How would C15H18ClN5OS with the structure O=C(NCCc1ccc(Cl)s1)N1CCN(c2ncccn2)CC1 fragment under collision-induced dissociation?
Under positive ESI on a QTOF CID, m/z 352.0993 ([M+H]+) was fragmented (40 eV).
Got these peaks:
80.0503	2
95.0611	4
122.0718	100
133.0639	2
144.9878	3
148.0873	21
149.0829	27
165.1139	18
191.0931	19
